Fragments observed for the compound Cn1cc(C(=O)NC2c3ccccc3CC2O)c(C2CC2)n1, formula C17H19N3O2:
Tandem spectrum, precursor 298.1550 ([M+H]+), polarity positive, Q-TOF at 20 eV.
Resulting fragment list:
# ++ [5-30%]
121.0757 [C7H9N2+] / 133.0652 [C9H9O+] / 298.1555 [C17H20N3O2+] / 281.1287 [C17H17N2O2+]
# +++ [30-100%]
149.0713 [C8H9N2O+] / 166.0982 [C8H12N3O+]
Ion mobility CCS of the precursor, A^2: 168.7
